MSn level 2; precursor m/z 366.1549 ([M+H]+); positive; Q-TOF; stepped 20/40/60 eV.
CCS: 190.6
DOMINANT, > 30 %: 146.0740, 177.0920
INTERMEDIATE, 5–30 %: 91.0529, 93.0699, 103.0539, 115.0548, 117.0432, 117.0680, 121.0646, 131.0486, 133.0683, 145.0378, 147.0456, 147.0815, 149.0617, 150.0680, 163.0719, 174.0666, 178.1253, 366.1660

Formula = C19H19N5O3
Diagnostic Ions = 121.0646 = methoxybenzyl, 91.0529 = benzyl/tropylium
Smiles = COc1cc2c(cc1OC)CN(C(=O)c1ccccc1-n1cnnn1)CC2
